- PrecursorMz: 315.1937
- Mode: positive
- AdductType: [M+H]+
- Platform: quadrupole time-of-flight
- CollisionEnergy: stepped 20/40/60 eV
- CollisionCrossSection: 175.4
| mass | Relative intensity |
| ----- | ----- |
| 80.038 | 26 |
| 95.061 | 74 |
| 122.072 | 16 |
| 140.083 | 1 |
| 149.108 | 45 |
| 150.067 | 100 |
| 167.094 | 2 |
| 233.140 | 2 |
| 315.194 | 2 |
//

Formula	C16H22N6O
Smiles	n1cc(N(C)C)ncc1C(=O)N1CCCCC1c1cnn(C)c1
